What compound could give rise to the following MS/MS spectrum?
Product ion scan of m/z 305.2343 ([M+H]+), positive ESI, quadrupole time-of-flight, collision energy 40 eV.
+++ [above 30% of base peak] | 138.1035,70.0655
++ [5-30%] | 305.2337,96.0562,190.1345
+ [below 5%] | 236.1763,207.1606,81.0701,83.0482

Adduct [M+H]+ -> M = 305.2343 - 1.0073 = 304.2270 Da
Of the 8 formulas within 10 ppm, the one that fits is C17H28N4O (+2.3 ppm, RDBE 6).
So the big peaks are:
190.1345 C11H16N3+, loss of C6H13NO
138.1035 C7H12N3+, loss of C10H17NO
96.0562 C4H6N3+, loss of C13H23NO
70.0655 C4H8N+, loss of C13H21N3O; pyrrolinium (proline/pyrrolidine immonium)
The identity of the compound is C1CCC(c2nnc3n2CCCCC3)N1C(=O)CCC(C)C, formula C17H28N4O.
